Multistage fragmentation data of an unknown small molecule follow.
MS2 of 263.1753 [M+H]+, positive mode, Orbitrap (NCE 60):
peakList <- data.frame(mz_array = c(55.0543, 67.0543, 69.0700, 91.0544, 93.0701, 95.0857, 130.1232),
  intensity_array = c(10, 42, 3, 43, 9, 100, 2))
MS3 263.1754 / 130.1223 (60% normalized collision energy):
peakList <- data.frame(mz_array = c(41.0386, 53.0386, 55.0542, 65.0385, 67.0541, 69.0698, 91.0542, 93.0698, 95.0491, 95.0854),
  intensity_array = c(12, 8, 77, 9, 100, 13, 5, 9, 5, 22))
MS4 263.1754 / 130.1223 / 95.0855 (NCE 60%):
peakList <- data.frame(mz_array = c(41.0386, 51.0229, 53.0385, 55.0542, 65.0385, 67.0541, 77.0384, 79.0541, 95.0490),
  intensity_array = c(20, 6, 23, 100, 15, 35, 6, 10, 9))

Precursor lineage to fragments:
C15H23N2O2+, minus C8H7NO gives C7H16NO+, minus H5NO gives C7H11+
1. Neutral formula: C15H22N2O2
2. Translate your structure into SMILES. O=C(NCc1ccccc1)NC1CCCCC1CO
